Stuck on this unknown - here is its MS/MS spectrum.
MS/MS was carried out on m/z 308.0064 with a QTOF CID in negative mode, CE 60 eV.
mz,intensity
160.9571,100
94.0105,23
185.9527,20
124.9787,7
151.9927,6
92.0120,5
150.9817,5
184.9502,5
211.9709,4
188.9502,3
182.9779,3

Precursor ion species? [M-H]-
Molecular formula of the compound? C12H11Cl2F2NO2
Translate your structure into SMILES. FC(F)C(=O)NC1CCCOc2c1ccc(Cl)c2Cl
